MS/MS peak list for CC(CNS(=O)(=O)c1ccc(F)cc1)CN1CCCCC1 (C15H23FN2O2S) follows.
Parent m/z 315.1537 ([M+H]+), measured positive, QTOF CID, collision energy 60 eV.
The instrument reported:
# Large, over 30%
95.029; 98.097
# Medium, 5 to 30%
74.015; 75.023; 158.991
# Small, up to 5%
70.065; 84.081; 86.097; 123.035
